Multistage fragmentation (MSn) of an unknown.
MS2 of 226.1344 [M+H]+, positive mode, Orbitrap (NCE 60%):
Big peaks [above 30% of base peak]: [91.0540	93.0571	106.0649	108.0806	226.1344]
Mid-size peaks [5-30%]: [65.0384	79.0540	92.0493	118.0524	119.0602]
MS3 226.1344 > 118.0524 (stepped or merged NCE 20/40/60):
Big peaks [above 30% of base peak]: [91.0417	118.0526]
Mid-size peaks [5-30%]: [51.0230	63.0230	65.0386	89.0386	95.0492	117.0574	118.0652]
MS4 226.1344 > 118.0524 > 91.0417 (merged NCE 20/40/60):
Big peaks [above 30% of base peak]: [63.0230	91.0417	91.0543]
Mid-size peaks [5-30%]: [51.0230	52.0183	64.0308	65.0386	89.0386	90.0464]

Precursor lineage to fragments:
C14H16N3+ -(C7H10N)-> C7H6N2+ -(CHN)-> C6H5N+
Q: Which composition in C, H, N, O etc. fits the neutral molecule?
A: C14H15N3
Q: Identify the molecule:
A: Cyprodinil
Q: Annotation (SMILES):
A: Cc1cc(C2CC2)nc(Nc2ccccc2)n1
